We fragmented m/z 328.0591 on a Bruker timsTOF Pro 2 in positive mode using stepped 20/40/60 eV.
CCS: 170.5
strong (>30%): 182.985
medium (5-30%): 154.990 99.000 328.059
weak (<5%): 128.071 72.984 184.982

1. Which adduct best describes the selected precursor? [M+H]+
2. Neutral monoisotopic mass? 327.0510
3. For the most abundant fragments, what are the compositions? 182.985 C8H4ClO3+, 154.990 C7H4ClO2+, 99.000 C5H4Cl+
4. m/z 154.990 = C7H4ClO2+
5. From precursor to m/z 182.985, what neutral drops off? C6H11NO3
6. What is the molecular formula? C14H14ClNO6
7. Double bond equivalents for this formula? 8
8. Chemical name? 2-[4-(7-chloro-1,3-dioxaindane-5-carbonyl)morpholin-2-yl]acetic acid
9. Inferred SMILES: O=C(O)CC1CN(C(=O)c2cc(Cl)c3c(c2)OCO3)CCO1
